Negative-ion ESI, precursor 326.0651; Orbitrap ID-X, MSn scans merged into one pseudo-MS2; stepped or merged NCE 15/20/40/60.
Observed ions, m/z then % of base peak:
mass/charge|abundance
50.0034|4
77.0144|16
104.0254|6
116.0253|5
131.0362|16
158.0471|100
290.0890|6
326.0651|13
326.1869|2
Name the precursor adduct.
[M+Cl]-
Which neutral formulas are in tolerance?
C14H20Cl2FN (+0.1 ppm), C9H17ClF3N3O2 (-1.5 ppm), C10H21ClF2NO2P (-3.3 ppm), C12H13N5O4 (-3.6 ppm); 16 CHNOPSFCl formulas within 5 ppm
Composition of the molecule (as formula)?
C12H13N5O4
Looking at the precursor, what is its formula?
C12H13ClN5O4-
Neutral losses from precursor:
ClH (hydrogen chloride) to 290.0890
Which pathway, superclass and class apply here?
Carbohydrates / Nucleosides
Annotated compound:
Toyocamycin
Inferred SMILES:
N#Cc1cn(C2OC(CO)C(O)C2O)c2ncnc(N)c12
Which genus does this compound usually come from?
Streptomyces
